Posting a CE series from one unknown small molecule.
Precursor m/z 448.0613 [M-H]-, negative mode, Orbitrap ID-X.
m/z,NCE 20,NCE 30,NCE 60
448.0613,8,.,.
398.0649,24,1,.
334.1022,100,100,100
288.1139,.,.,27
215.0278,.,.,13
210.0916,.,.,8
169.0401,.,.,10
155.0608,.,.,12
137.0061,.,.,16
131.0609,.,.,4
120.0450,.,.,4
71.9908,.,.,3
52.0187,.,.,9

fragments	398.0649 C19H16N3O3S2-, 334.1022 C19H16N3OS-, 288.1139 C18H14N3O-, 155.0608 C10H7N2-
formula	C20H17F2N3O3S2
smiles	O=S(=O)(c1ccccc1C(=O)Nc1c2c(nn1-c1ccc(C)cc1)CSC2)C(F)F
